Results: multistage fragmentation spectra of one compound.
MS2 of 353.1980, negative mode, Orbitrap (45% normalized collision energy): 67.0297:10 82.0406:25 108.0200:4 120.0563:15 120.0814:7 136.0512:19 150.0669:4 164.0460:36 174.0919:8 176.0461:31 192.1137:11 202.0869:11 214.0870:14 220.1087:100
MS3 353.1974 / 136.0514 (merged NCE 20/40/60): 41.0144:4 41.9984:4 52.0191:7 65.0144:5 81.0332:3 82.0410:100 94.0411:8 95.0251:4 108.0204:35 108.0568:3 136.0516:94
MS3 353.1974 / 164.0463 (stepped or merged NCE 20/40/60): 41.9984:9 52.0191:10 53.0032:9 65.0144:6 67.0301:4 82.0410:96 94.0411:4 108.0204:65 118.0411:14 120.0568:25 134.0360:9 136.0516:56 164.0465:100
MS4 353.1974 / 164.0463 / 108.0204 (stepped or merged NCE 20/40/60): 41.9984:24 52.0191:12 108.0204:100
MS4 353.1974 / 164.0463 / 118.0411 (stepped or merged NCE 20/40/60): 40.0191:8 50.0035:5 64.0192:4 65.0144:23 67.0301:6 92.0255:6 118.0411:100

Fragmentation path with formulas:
C20H25N4O2-, minus C14H19NO gives C6H6N3O-
C20H25N4O2-, minus C13H19N gives C7H6N3O2-, minus C3H4O gives C4H2N3O-
C20H25N4O2-, minus C13H19N gives C7H6N3O2-, minus CH2O2 gives C6H4N3-
- By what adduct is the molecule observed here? [M-H]-
- Molecular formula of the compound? C20H26N4O2
- Enter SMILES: Cc1cccc(N2CC(C(=O)Nc3ccnn3C(C)(C)C)CC2=O)c1C
